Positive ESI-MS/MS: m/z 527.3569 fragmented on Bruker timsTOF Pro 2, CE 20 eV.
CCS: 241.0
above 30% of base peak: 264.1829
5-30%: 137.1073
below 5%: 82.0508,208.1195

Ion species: [2M+H]+. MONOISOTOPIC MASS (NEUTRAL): 263.1746. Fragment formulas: 264.1829 C13H22N5O+, 137.1073 C8H13N2+. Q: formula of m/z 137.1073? C8H13N2+. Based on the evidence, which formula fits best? C13H21N5O. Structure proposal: CCCc1nnc(NCc2cnn(C(C)(C)C)c2)o1. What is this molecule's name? N-[(1-tert-butyl-1H-pyrazol-4-yl)methyl]-5-propyl-1,3,4-oxadiazol-2-amine.
